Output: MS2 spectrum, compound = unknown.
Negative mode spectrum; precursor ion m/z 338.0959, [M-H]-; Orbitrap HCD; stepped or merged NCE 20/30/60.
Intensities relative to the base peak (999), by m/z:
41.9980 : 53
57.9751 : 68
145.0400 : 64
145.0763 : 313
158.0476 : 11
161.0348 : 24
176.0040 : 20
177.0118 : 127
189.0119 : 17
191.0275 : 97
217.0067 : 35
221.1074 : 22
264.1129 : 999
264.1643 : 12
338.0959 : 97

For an [M-H]- ion, the uncharged species has mass 338.0959 + 1.0073 = 339.1032 Da.
5 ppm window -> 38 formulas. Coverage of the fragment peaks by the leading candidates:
C11H14FN9OS +1.7 ppm, 96%
C18H17N3O2S -2.9 ppm, 99%
C9H19FN7O2PS -3.2 ppm, 98%
C18H17N3O2S (-2.9 ppm, RDBE 12) gives the best fit to the product ions.
The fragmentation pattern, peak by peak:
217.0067 C10H5N2O2S-, loss of C8H11N
191.0275 C9H7N2OS-, loss of C9H9NO
177.0118 C8H5N2OS-, loss of C10H11NO
145.0400 C8H5N2O-, loss of C10H11NOS
57.9751 CNS-, loss of C17H16N2O2
41.9980 CNO-, loss of C17H16N2OS; cyanate
Compound: C(Sc1nc(=O)c2ccccc2[nH]1)C(=O)Nc1c(C)cccc1C; Formula: C18H17N3O2S
